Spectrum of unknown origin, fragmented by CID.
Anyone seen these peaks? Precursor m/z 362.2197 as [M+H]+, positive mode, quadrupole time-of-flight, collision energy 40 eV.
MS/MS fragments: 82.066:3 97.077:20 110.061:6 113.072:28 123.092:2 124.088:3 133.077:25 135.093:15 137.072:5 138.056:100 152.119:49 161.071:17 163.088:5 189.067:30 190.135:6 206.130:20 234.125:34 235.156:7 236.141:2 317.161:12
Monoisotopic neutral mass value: 361.2114. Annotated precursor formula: C18H28N5O3+. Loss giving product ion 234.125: C6H12N2O. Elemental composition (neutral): C18H27N5O3. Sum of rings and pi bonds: 8. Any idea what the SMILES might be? CCN1C(=O)CC(C(=O)N2CCN(C(C)=O)CC2)C1c1nccn1CC.
